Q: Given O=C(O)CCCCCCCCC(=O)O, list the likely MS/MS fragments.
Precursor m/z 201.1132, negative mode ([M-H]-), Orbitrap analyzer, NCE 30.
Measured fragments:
peak 57.0341 82
peak 111.0810 56
peak 137.0965 21
peak 139.1123 1000
peak 183.1018 324
peak 201.1123 198
